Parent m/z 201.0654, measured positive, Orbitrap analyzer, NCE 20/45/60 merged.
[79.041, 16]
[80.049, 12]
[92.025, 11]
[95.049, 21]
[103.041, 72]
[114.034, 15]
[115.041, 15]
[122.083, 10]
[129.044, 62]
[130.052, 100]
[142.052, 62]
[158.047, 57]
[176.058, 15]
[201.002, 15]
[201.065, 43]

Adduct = [M+H-H2O]+
Neutral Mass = 218.0691
Candidate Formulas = C9H12F2N2S (-1.1 ppm), C7H14F3O2P (+1.5 ppm), C11H10N2O3 (-2.1 ppm), C6H10F4N2O2 (+3.9 ppm); 6 CHNOPSFCl formulas within 5 ppm
Formula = C11H10N2O3
Smiles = COc1cccc(-n2ccc(C(=O)O)n2)c1
